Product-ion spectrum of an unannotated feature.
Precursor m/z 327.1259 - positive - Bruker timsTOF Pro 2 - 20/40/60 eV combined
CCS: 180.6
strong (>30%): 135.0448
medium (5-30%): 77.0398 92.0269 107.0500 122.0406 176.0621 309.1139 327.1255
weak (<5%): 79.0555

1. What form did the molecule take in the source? [M+H]+
2. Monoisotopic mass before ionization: 326.1179
3. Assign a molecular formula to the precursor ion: C17H16FN4O2+
4. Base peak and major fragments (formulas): 309.1139 C17H14FN4O+, 176.0621 C9H7FN3+, 135.0448 C8H7O2+
5. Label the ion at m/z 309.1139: C17H14FN4O+
6. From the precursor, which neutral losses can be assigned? H2O (water) to 309.1139
7. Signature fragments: 135.0448 = methylenedioxybenzyl or methoxybenzoyl
8. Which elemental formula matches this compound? C17H15FN4O2
9. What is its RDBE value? 12
10. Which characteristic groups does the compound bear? amide; methoxy; benzene ring; aryl fluoride
11. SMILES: COc1cccc(C(=O)NCc2nc(-c3ccc(F)cc3)n[nH]2)c1
